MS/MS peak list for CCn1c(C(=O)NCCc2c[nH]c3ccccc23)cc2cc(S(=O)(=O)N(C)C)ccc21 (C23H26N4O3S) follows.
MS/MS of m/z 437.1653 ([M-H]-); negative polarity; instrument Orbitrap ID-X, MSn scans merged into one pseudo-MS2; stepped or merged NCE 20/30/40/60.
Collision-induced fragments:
strong (>30%): 115.0428 [C8H5N-] 223.0542 [C10H11N2O2S-] 41.9983 [CNO-] 437.1647 [C23H25N4O3S-] 114.0350 [C8H4N-]
medium (5-30%): 179.0043 185.0712 131.0376
